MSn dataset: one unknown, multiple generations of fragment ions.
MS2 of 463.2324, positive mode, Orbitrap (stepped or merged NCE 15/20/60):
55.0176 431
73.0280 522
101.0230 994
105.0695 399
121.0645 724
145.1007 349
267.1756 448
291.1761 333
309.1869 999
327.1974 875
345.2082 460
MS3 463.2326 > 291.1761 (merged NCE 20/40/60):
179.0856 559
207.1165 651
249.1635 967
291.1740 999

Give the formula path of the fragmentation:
C25H35O8+ -(C4H12O7)-> C21H23O+
ADDUCT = [M+H]+
FORMULA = C25H34O8
SMILES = O=C(COC(=O)CCC(=O)O)C1(O)CCC2C3CCC4=CC(=O)CCC4(C)C3C(O)CC21C
NAME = hydrocortisone hemisuccinate
